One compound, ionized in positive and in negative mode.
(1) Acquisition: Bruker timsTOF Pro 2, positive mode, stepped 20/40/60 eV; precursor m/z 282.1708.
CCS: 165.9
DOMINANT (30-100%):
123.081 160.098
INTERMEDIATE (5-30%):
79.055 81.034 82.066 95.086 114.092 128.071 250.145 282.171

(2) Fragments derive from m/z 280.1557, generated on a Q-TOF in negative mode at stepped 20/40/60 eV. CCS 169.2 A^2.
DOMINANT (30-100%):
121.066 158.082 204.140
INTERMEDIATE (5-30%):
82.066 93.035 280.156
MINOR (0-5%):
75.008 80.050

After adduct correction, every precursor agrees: 281.1635 from 282.1708 as [M+H]+; 281.1630 from 280.1557 as [M-H]-.
Formula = C15H23NO4
Fragments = from the [M-H]- precursor, 204.140 C13H18NO-; 158.082 C7H12NO3-; 121.066 C8H9O-; 93.035 C6H5O-; 82.066 C5H8N-
Smiles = COCC1(C(=O)O)CCCN1C(=O)C=C1CCCCC1
